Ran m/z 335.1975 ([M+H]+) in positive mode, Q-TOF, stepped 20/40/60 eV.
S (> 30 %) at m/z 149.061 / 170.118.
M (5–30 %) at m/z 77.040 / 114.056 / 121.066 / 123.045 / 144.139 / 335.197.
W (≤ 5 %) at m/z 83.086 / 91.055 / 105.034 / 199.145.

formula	C18H26N2O4
groups	urea; benzene ring; morpholine
name	N-[(2,3-dihydro-1,4-benzodioxin-6-yl)methyl]-3-(2-methylpropyl)morpholine-4-carboxamide
smiles	CC(C)CC1COCCN1C(=O)NCc1ccc2c(c1)OCCO2
